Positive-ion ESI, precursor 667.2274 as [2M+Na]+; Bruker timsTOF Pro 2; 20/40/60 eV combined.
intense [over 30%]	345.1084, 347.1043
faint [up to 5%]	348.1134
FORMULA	C15H19ClN4O2
PRECURSOR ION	C30H38Cl2N8NaO4+
